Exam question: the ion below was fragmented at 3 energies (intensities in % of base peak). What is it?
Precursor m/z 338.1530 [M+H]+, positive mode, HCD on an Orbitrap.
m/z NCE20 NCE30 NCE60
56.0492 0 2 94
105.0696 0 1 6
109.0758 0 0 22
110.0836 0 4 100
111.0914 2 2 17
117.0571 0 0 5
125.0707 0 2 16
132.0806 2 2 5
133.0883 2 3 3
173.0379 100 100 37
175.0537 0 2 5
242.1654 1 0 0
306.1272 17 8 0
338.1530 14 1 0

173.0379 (C6H9N2O2S+) dominates at low energy and 110.0836 (C6H10N2+) at high energy.
Q: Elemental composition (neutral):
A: C16H23N3O3S
Q: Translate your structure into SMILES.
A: COC(CNS(=O)(=O)c1c(C)nn(C)c1C)c1ccccc1C
